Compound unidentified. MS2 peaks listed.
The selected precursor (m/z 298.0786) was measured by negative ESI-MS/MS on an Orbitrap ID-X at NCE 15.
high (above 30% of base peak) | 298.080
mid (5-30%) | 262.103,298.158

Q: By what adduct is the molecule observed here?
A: [M+Cl]-
Q: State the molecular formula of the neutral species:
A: C13H17N3OS
Q: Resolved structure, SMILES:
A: c1(NCC2(O)CCCCC2)ncnc2sccc12
